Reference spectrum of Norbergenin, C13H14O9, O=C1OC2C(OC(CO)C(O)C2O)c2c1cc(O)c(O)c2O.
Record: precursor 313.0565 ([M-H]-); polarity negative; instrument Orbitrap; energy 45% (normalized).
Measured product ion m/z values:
over 30%: m/z 193.014
5 to 30%: m/z 207.030; 235.025; 151.040; 165.019; 149.025
up to 5%: m/z 179.035
